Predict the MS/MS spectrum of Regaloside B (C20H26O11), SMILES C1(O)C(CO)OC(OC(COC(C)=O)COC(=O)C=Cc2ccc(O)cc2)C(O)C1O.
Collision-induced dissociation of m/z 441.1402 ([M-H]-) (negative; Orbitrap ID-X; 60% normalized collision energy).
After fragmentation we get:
59.013; 24 C2H3O2-
71.013; 3 C3H3O2-
117.034; 15 C8H5O-
118.042; 2 C8H6O-
119.050; 37 C8H7O-
145.029; 100 C9H5O2-
163.039; 22 C9H7O3-
